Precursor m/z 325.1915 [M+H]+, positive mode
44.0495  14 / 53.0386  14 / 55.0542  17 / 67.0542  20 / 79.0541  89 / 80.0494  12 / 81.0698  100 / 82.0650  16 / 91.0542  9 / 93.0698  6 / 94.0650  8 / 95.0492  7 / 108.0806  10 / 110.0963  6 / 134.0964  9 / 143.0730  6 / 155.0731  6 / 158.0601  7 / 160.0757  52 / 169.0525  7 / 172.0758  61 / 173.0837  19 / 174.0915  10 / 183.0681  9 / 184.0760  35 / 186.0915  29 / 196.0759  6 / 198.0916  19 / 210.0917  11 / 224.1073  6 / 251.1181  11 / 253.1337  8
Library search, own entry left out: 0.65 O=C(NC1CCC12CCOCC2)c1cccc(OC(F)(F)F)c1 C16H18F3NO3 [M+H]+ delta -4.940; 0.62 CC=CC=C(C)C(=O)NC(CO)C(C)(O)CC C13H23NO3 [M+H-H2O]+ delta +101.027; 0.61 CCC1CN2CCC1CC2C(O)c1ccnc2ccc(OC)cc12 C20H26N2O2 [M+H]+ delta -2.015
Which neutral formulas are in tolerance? C12H26ClFN6O (+0.5 ppm), C20H24N2O2 (+1.4 ppm), C15H25ClN6 (+4.0 ppm); 14 CHNOPSFCl formulas within 5 ppm
Proposed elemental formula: C20H24N2O2
Biosynthetic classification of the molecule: Alkaloids > Tryptophan alkaloids
Candidate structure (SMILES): c12cc(OC)ccc1nccc2C(O)C1CC2CCN1CC2C=C
Most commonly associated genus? Cinchona
Instrument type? Orbitrap ID-X
Collision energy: 60% (normalized)
